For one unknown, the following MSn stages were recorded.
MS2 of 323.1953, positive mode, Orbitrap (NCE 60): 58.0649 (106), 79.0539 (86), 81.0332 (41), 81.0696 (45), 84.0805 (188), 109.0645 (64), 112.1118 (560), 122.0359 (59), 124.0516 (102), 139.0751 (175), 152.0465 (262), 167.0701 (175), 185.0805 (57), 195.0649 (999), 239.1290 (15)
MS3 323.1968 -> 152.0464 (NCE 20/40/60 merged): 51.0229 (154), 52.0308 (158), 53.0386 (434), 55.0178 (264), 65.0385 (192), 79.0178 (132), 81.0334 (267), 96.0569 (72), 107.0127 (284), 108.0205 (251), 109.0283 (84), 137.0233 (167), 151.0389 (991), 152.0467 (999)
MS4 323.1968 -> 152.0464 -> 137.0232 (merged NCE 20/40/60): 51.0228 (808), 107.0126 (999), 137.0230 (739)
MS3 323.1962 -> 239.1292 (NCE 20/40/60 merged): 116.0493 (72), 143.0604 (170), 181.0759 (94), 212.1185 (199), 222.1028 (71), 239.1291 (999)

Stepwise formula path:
C17H27N2O4+ -(C9H19N2O)-> C8H8O3+ -(CH3)-> C7H5O3+
Fragmented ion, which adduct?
[M+H]+
Assigned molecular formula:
C17H26N2O4
Predicted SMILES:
CCN1CCCC1CNC(=O)c1cc(OC)c(OC)c(OC)c1
